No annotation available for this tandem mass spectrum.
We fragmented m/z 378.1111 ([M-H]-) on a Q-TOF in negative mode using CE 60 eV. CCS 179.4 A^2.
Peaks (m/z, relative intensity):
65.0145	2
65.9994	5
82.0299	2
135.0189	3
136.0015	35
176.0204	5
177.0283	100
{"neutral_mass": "379.1177", "formula": "C15H20F3N3O3S", "rdbe": "6", "smiles": "C1CCCCC1N(C)C(=O)CS(=O)Cc1nc(O)cc(C(F)(F)F)n1"}
